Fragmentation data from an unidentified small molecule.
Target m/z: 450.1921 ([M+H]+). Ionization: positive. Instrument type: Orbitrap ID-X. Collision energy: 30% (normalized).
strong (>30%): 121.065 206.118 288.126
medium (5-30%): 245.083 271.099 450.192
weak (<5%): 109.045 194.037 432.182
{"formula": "C24H24FN5O3", "smiles": "N(CCn1ncc2c(=O)n(Cc3ccccc3F)cnc21)C(=O)CCc1ccc(OC)cc1"}
